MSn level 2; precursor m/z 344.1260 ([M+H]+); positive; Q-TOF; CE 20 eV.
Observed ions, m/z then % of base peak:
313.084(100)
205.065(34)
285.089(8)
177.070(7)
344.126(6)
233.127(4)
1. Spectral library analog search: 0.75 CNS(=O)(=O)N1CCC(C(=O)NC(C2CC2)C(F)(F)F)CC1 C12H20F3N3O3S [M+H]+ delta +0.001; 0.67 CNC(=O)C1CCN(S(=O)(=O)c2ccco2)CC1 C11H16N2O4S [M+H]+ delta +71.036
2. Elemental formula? C12H20F3N3O3S
3. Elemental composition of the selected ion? C12H21F3N3O3S+
4. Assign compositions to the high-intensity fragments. 313.084 C11H16F3N2O3S+, 285.089 C10H16F3N2O2S+, 233.127 C11H16F3N2+, 205.065 C7H13N2O3S+, 177.070 C6H13N2O2S+
5. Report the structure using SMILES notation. CNS(=O)(=O)N1CCC(C(=O)NC2(C(F)(F)F)CCC2)CC1
